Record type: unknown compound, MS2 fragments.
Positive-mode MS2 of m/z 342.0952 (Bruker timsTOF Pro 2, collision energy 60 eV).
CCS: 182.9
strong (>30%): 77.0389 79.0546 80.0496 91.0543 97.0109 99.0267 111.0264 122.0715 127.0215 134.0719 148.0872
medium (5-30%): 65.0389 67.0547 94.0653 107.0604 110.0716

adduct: [M+H]+
formula: C14H19N3O3S2
smiles: Cc1cc(S(=O)(=O)Nc2cc(C3CCOCC3)[nH]n2)sc1C
